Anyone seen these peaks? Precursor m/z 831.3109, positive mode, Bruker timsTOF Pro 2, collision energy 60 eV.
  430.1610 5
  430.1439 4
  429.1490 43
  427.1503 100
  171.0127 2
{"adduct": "[2M+Na]+", "neutral_mass": "404.1615", "formula": "C20H25ClN4O3", "precursor_ion": "C40H50Cl2N8NaO6+"}
